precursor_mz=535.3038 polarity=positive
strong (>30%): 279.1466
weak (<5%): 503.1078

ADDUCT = [2M+Na]+
FORMULA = C16H20N2O
PRECURSOR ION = C32H40N4NaO2+
INSTRUMENT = Bruker timsTOF Pro 2
COLLISION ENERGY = 20 eV
CCS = 217.2
